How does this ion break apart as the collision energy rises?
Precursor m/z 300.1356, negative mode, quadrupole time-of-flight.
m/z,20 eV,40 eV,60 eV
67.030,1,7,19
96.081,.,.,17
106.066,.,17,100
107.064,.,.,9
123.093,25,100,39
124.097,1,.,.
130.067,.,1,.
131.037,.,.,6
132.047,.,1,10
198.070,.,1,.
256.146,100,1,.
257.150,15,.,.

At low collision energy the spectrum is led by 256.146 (C15H18N3O-); at high energy, 106.066 (C7H8N-) takes over.
ADDUCT: [M-H]-
FRAGMENTS: 256.146 C15H18N3O-, 123.093 C7H11N2-, 106.066 C7H8N-, 67.030 C3H3N2-
FORMULA: C16H19N3O3
SMILES: CC(C)Cn1cc(C(=O)Nc2ccccc2CC(=O)O)cn1
NAME: 2-{2-[1-(2-methylpropyl)-1H-pyrazole-4-amido]phenyl}acetic acid
